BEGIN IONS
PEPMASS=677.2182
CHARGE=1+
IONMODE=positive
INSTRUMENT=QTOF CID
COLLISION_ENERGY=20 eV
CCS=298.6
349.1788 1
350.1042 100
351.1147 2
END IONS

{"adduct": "[2M+Na]+", "formula": "C15H21NO5S"}
